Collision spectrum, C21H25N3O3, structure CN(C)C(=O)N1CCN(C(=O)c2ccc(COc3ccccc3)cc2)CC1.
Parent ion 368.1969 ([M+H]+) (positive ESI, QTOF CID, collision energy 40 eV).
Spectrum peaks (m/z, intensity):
118.0418 / 100,
211.0758 / 30,
90.0468 / 15,
72.0444 / 9,
183.0811 / 8,
155.0857 / 3,
89.0388 / 2
